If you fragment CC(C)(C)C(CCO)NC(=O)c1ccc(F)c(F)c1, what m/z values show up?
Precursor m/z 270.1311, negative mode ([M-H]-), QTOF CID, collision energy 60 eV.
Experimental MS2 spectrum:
strong (>30%): 73.0091 93.0145 113.0212
CCS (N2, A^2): 161.5
